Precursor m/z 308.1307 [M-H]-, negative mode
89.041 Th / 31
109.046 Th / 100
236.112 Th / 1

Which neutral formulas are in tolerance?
C16H20FNO4 (+1.1 ppm), C16H23NO3S (-6.1 ppm), C14H20ClN5O (+7.6 ppm); 31 CHNOPSFCl formulas within 10 ppm
Empirical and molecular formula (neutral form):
C16H20FNO4
Precursor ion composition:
C16H19FNO4-
Formula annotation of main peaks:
109.046 C7H6F-
m/z 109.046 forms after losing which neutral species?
C9H13NO4
Can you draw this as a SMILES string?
N(CCC(=O)O)(C(=O)c1cc(C)ccc1F)C1CCOCC1
Instrument:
Bruker timsTOF Pro 2
Collision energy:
40 eV
Collision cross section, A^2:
174.9
